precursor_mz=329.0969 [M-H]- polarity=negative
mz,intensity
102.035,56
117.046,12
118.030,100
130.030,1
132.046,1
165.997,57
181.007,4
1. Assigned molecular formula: C17H18N2O3S
2. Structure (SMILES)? CC(c1ccccc1)C(CO)NS(=O)(=O)c1ccc(C#N)cc1
3. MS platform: Bruker timsTOF Pro 2
4. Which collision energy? 40 eV
5. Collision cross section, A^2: 173.8
